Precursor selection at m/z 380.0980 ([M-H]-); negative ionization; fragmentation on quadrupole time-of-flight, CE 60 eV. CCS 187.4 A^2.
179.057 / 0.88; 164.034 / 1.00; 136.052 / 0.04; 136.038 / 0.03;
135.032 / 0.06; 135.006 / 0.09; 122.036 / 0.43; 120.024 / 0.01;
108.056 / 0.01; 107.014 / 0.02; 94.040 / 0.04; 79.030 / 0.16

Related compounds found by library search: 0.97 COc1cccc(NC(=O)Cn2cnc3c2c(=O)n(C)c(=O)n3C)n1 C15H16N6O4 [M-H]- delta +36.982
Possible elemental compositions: C16H14F3N5O3 (+1.1 ppm), C13H20F5NO4S (+5.1 ppm), C16H19F4NO3S (+8.1 ppm), C11H12F5N9O (-8.5 ppm); 130 CHNOPSFCl formulas within 10 ppm
State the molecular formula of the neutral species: C16H14F3N5O3
Enter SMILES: Cn1c(=O)c2c(ncn2CC(=O)Nc2ccc(C(F)(F)F)cc2)n(C)c1=O
